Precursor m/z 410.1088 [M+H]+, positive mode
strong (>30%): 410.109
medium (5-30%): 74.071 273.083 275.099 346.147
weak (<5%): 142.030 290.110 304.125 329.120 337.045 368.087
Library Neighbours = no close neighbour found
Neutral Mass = 409.1020
Formula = C17H17F2N5O3S
Fragments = 346.147 C17H18F2N5O+; 337.045 C15H11F2N2O3S+; 275.099 C15H13F2N2O+; 273.083 C15H11F2N2O+; 74.071 C2H8N3+
Smiles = CN1C(N)=NC(C)(c2cc(NC(=O)c3ccc(F)cn3)ccc2F)CS1(=O)=O
Name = Verubecestat
Instrument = Orbitrap ID-X
Collision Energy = NCE 20%
